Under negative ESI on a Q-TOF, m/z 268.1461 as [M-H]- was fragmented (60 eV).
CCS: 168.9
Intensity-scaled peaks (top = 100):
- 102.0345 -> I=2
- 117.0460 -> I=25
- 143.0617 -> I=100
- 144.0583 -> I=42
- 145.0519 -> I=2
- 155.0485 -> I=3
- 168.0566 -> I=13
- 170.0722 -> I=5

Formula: C16H19N3O
Groups: aniline nitrogen; benzene ring; pyrimidine
Smiles: c1ccc2c(NC3CC4(CCOCC4)C3)ncnc2c1
